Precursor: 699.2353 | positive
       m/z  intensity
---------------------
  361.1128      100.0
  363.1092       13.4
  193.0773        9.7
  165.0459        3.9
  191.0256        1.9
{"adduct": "[2M+Na]+", "formula": "C15H22N4OS2", "fragments": "361.1128 C15H22N4NaOS2+, 193.0773 C8H14N2NaS+, 165.0459 C6H10N2NaS+", "rdbe": "7", "smiles": "Cc1nc(CNC(=O)NCc2csc(C(C)(C)C)n2)sc1C", "instrument": "Bruker timsTOF Pro 2", "collision_energy": "40 eV", "ccs": "260.1"}
